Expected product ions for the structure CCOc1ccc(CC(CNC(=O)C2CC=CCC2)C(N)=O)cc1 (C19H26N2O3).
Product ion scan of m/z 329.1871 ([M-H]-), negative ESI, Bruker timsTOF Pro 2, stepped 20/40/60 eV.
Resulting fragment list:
192.1025[1.000] [C11H14NO2-] 119.0485[0.545] [C8H7O-] 329.1840[0.505] [C19H25N2O3-] 204.1015[0.330] [C12H14NO2-] 124.0758[0.157] [C7H10NO-] 311.1764[0.131] [C19H23N2O2-] 186.0908[0.081] [C12H12NO-]
